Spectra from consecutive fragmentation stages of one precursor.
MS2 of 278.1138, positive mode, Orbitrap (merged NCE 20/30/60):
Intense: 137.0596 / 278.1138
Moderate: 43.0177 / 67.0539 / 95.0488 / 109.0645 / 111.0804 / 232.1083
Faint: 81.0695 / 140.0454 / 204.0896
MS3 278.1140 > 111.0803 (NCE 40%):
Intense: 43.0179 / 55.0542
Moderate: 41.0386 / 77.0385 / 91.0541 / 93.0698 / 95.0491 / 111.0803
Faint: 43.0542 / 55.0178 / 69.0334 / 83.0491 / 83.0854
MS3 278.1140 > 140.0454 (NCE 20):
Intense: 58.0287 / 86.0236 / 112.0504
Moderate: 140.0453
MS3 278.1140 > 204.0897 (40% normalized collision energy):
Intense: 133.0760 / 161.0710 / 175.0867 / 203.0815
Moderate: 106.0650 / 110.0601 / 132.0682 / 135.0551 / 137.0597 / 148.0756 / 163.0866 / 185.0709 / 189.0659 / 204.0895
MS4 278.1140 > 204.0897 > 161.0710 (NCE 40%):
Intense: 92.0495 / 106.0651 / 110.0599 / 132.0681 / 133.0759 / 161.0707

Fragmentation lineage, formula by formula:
C13H16N3O4+ -(C6H5N3O3)-> C7H11O+
C13H16N3O4+ -(C8H10O2)-> C5H6N3O2+
Note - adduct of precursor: [M+H]+. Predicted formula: C13H15N3O4. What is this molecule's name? 2-[4-(2,4,5-trimethylfuran-3-amido)-1H-pyrazol-1-yl]acetic acid. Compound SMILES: Cc1oc(C)c(C(=O)Nc2cnn(CC(=O)O)c2)c1C.
